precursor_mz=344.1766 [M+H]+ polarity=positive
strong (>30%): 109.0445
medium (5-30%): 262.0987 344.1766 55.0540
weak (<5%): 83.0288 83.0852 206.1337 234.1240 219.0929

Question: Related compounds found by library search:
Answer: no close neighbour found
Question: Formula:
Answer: C19H22FN3O2
Question: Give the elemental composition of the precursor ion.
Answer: C19H23FN3O2+
Question: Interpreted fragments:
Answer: 262.0987 C13H13FN3O2+; 109.0445 C7H6F+; 55.0540 C4H7+
Question: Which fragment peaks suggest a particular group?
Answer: 109.0445 = fluorobenzyl
Question: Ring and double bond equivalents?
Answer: 10
Question: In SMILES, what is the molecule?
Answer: N(Cc1ccccc1F)(C(=O)c1ccc(=O)n(C)n1)C1CCCCC1
Question: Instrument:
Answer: Orbitrap ID-X
Question: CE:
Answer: NCE 20/30/60 merged
